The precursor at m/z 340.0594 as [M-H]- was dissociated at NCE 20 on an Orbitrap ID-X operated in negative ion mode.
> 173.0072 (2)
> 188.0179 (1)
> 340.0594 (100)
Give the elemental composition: C14H16FN3O2S2. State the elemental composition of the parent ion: C14H15FN3O2S2-. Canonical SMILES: Cc1cc(S(=O)(=O)NC2CCN(c3nccs3)C2)ccc1F.
